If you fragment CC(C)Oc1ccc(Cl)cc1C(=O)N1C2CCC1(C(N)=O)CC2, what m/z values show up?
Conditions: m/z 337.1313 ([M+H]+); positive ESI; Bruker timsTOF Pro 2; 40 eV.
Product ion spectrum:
96.082 7 C6H10N+
99.001 2 C5H4Cl+
126.996 5 C6H4ClO+
154.990 100 C7H4ClO2+
179.027 14 C10H8ClO+
197.037 7 C10H10ClO2+
CCS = 176.6
